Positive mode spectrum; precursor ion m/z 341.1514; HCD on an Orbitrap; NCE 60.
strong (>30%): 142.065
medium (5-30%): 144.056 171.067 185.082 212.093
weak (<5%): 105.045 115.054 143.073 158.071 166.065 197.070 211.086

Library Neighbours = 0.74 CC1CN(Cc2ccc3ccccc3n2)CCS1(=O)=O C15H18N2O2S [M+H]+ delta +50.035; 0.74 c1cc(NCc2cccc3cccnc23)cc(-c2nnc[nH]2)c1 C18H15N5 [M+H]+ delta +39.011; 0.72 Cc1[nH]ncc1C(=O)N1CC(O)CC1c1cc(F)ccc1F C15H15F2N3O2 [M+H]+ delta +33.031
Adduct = [M+H]+
Formula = C20H16N6
Fragments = 212.093 C11H10N5+; 211.086 C11H9N5+; 142.065 C10H8N+
Class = Organoheterocyclic compounds > Quinolines and derivatives
Name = NVP-BVU972
Smiles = Cn1cc(-c2ccc3ncc(Cc4ccc5ncccc5c4)n3n2)cn1
